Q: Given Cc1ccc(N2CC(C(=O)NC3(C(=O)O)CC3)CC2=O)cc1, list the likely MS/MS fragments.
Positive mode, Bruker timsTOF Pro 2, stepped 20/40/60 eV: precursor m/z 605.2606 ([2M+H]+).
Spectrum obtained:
intense (over 30%): m/z 120.0812 303.1347
faint (up to 5%): m/z 174.0923 184.0612
Collision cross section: 235.0
